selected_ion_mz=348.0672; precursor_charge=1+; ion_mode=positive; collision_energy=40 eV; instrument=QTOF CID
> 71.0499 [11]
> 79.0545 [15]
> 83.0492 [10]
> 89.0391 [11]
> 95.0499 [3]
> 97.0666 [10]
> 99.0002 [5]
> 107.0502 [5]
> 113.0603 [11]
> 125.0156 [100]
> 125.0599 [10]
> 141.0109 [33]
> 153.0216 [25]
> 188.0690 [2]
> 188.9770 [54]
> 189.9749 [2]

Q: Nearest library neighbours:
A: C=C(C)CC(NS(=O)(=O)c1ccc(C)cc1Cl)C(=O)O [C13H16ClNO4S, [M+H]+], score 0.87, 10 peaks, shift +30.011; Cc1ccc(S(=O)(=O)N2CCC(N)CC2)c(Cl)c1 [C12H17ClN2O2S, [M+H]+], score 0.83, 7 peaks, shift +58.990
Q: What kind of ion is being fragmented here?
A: [M+H]+
Q: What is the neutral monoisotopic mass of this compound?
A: 347.0594
Q: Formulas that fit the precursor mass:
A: C14H18ClNO5S (+1.4 ppm), C12H11F6NO4 (+2.0 ppm), C10H11F2N7O3S (-3.7 ppm), C20H13NO3S (-4.9 ppm), C14H19Cl2N3OS (-7.7 ppm); 103 CHNOPSFCl formulas within 10 ppm
Q: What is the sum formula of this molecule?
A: C14H18ClNO5S
Q: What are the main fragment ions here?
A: 188.9770 C7H6ClO2S+, 125.0156 C7H6Cl+, 79.0545 C6H7+
Q: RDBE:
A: 6
Q: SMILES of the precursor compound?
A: Cc1ccc(S(=O)(=O)NC2(CC(=O)O)CCOCC2)c(Cl)c1
Q: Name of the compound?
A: 2-[4-(2-chloro-4-methylbenzenesulfonamido)oxan-4-yl]acetic acid
